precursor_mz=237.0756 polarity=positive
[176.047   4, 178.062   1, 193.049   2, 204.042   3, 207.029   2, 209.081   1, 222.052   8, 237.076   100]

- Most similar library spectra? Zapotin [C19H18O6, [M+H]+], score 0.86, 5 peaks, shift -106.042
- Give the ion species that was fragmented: [M+H]+
- Possible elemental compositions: C12H12O5 (-0.6 ppm), C8H8F4N4 (-0.8 ppm), C13H16S2 (-4.3 ppm); 7 CHNOPSFCl formulas within 5 ppm
- Determine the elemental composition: C12H12O5
- What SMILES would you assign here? COc1cc2ccc(=O)oc2c(OC)c1OC
- Identify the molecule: Dimethylfraxetin
- Detected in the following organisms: Zanthoxylum ailanthoides, Zanthoxylum nitidum and others
- Instrument: Orbitrap ID-X
- Which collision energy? 20% (normalized)
